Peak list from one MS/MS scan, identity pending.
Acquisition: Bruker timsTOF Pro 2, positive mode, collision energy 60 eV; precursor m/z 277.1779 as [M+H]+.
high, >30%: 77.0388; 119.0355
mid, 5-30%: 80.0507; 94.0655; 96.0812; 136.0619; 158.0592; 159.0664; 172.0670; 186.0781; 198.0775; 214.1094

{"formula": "C13H20N6O", "name": "3-[(dimethylamino)methyl]-1-{1H-pyrazolo[3,4-d]pyrimidin-4-yl}piperidin-3-ol", "smiles": "CN(C)CC1(O)CCCN(c2ncnc3[nH]ncc23)C1"}
